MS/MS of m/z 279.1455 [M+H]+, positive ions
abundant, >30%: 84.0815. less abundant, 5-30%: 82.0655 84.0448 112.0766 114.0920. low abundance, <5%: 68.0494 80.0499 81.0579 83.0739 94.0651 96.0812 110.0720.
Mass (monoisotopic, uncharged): 278.1379. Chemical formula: C13H18N4O3. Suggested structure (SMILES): O=C(O)C1CCCCN1C(=O)Cn1cc(C2CC2)nn1. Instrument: Bruker timsTOF Pro 2. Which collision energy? 60 eV. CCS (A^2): 167.6.
